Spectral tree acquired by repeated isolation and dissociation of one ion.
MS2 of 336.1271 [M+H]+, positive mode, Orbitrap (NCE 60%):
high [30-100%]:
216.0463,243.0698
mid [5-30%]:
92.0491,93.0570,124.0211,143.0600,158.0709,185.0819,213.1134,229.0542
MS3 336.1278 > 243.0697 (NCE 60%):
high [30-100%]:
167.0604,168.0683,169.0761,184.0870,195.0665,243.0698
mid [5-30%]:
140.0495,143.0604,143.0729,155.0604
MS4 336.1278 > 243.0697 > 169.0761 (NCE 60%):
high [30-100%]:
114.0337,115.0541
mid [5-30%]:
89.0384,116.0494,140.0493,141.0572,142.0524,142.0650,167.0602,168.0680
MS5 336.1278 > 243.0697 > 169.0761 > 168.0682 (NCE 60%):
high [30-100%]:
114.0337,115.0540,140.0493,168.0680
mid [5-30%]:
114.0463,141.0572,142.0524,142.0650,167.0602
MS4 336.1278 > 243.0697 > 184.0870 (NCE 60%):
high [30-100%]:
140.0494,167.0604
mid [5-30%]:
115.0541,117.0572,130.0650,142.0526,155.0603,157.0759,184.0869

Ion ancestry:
C18H18N5S+ -(C6H7N)-> C12H11N4S+ -(CHNS)-> C11H10N3+
- What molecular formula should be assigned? C18H17N5S
- Connectivity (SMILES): CCn1c(SCc2cccnc2)nnc1-c1c[nH]c2ccccc12
